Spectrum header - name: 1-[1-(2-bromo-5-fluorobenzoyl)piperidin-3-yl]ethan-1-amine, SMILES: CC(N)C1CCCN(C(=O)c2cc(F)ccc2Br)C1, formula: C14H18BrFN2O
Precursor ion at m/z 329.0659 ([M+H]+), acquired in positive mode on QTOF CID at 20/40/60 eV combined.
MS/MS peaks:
94.0218   4 (C6H3F+)
172.9400   35 (C6H3BrF+)
200.9353   100 (C7H3BrFO+)
312.0399   33 (C14H16BrFNO+)
329.0667   39 (C14H19BrFN2O+)
CCS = 163.8
